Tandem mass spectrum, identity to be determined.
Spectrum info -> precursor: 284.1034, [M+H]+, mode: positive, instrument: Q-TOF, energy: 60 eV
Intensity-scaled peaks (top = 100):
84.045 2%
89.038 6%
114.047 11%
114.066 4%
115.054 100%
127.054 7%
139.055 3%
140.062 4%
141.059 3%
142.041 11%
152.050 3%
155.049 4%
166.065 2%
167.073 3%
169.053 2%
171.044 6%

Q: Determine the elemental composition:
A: C15H13N3O3
Q: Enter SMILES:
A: CNC(=O)Cc1noc(-c2cc3ccccc3cc2O)n1
